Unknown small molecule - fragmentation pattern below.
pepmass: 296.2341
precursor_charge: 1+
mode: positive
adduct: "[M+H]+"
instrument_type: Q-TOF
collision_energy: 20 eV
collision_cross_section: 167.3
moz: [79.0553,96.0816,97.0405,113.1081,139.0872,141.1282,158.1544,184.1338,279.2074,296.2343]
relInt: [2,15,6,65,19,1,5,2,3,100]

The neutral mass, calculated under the [M+H]+ assumption, is 296.2341 - 1.0073 = 295.2268 Da.
Exam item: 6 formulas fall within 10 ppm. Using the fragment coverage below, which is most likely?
C9H29N9S +0.5 ppm, 59%
C16H29N3O2 +2.9 ppm, 93%
C9H26FN9O +8.1 ppm, 62%
C11H27F2N7 -9.4 ppm, 55%
Most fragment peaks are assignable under C16H29N3O2, so it is kept (+2.9 ppm, RDBE 4).
Fragment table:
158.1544 C9H20NO+, loss of C7H10N2O
139.0872 C7H11N2O+, loss of C9H19NO
113.1081 C6H13N2+, loss of C10H17NO2
97.0405 C4H5N2O+, loss of C12H25NO
96.0816 C6H10N+, loss of C10H20N2O2
The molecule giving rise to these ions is CC(C)(CNC(=O)N1CC2CCC2(N)C1)C1CCOCC1 (C16H29N3O2).
